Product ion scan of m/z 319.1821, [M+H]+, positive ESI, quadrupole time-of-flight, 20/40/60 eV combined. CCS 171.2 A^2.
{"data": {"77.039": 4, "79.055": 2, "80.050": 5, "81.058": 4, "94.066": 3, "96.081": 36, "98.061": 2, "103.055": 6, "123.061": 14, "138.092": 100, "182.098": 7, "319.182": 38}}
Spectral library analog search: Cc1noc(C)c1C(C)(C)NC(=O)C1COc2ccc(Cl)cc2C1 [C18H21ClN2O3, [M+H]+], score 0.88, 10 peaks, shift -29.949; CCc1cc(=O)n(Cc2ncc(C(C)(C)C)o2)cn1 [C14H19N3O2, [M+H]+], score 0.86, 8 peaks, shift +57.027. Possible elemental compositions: C19H27O2P (-0.1 ppm), C20H27ClO (-0.7 ppm), C18H23FN2O2 (+1.5 ppm), C16H28FO3P (-3.7 ppm), C13H24ClFN6 (+4.2 ppm); 25 CHNOPSFCl formulas within 10 ppm. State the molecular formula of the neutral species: C18H23FN2O2. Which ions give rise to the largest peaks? 182.098 C10H13FNO+, 138.092 C8H12NO+, 123.061 C8H8F+, 103.055 C8H7+, 96.081 C6H10N+, 81.058 C5H7N+, 80.050 C5H6N+. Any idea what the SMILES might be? Cc1noc(C)c1C(C)(C)NC(=O)CC(C)c1ccc(F)cc1.
